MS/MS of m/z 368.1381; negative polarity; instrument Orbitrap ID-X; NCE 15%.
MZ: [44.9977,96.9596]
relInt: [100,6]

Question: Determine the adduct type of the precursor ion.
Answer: [M+HCOO]-
Question: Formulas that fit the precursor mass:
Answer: C16H22ClN3O2 (-0.5 ppm), C13H25NO6S (-1.1 ppm), C14H26FNO2S2 (+3.1 ppm), C11H22ClF4N3O (+3.5 ppm), C13H23ClFN3O3 (-4.0 ppm); 15 CHNOPSFCl formulas within 5 ppm
Question: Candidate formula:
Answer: C16H22ClN3O2
Question: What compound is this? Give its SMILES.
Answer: CC(Cc1cccc(Cl)c1)C(=O)N1CCCN(C(N)=O)CC1
